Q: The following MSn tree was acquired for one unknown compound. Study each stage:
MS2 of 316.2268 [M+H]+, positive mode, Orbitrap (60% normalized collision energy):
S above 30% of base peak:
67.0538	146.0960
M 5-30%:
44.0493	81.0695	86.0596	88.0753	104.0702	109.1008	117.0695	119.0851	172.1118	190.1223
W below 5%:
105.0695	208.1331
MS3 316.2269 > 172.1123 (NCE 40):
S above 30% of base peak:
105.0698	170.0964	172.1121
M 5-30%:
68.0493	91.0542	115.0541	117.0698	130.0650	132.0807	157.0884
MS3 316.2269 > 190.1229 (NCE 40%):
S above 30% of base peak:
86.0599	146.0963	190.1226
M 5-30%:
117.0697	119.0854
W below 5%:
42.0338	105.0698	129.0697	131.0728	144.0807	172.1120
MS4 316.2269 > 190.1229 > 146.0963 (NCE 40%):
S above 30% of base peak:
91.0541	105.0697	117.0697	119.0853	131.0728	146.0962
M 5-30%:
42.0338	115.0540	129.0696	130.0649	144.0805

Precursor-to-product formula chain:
C20H30NO2+ -(C8H16O2)-> C12H14N+
C20H30NO2+ -(C8H14O)-> C12H16NO+ -(C2H4O)-> C10H12N+
formula: C20H29NO2
smiles: OC(COCC1CC2CCC1C2)CN1CCc2ccccc2C1
